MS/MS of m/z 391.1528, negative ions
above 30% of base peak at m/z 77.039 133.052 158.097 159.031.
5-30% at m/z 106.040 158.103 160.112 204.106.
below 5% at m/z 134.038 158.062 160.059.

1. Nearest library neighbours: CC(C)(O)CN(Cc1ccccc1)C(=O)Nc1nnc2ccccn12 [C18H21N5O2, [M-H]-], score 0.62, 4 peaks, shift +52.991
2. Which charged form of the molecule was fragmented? [M-H]-
3. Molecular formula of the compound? C20H20N6O3
4. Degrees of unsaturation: 14
5. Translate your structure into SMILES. O=C(O)c1ccccc1C1CCN(C(=O)Nc2cccnc2-n2cncn2)CC1
6. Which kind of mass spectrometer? Bruker timsTOF Pro 2
7. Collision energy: 60 eV
8. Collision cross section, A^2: 195.6
